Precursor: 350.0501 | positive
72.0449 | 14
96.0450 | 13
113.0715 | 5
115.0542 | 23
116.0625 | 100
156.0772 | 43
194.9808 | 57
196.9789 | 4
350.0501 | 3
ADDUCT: [M+H]+
FORMULA: C15H16BrN3O2
FRAGMENTS: 194.9808 C9H8Br+, 156.0772 C6H10N3O2+, 116.0625 C9H8+, 115.0542 C9H7+, 113.0715 C5H9N2O+, 96.0450 C5H6NO+, 72.0449 C3H6NO+
RDBE: 9
SMILES: Cc1cc(CNC(=O)NC2CCc3c(Br)cccc32)on1
INSTRUMENT: Bruker timsTOF Pro 2
COLLISION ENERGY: stepped 20/40/60 eV
CCS: 173.2
